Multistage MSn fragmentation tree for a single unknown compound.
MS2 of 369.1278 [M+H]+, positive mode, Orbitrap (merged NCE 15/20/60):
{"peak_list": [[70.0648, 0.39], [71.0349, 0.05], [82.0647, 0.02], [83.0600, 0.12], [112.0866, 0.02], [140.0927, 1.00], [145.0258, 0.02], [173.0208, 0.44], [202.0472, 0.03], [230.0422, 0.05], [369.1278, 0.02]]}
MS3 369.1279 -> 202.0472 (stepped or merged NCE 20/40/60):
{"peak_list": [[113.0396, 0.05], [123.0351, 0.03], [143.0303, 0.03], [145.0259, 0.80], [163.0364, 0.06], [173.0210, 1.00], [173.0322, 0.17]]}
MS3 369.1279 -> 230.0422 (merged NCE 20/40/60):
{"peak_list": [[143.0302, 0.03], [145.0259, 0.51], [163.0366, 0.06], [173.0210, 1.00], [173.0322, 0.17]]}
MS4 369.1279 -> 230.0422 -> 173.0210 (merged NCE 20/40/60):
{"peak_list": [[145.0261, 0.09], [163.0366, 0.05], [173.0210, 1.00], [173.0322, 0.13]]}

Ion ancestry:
C15H16F3N6O2+ -(C6H9N5O)-> C9H7F3NO+
C15H16F3N6O2+ -(C5H9N5)-> C10H7F3NO2+ -(C2H3NO)-> C8H4F3O+
Assigned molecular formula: C15H15F3N6O2. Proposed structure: O=C(NCC(=O)N1CCCC1c1nn[nH]n1)c1ccc(C(F)(F)F)cc1.
